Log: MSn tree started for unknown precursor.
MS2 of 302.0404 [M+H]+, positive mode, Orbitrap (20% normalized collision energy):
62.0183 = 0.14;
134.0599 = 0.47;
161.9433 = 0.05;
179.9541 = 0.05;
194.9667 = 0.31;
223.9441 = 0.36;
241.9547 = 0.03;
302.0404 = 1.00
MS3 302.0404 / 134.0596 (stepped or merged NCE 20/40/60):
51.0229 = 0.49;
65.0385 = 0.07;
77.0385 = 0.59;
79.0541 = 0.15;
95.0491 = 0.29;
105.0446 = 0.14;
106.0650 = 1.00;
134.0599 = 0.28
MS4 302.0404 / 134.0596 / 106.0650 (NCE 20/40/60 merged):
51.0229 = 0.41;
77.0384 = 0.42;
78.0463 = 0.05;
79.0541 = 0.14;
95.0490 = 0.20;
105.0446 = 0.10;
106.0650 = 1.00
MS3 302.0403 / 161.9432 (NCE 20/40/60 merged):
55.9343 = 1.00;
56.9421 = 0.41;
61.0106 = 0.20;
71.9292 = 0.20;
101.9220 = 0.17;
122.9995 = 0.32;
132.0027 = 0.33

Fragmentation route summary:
C16H13ClNOS+, minus C8H5ClS gives C8H8NO+, minus CO gives C7H8N+
FORMULA	C16H12ClNOS
SMILES	CN(C(=O)c1sc2ccccc2c1Cl)c1ccccc1
